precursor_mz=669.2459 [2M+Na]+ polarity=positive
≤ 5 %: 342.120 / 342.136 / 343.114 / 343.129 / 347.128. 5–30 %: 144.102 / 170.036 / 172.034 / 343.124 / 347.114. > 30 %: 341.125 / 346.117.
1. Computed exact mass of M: 323.1270
2. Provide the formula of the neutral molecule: C18H17N3O3
3. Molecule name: 6-methoxy-N-[2-(2-phenyl-1,3-oxazol-4-yl)ethyl]pyridine-2-carboxamide
4. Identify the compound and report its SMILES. N(CCc1coc(-c2ccccc2)n1)C(=O)c1cccc(OC)n1
5. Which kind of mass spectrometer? Bruker timsTOF Pro 2
6. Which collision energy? 20/40/60 eV combined
7. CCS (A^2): 253.7
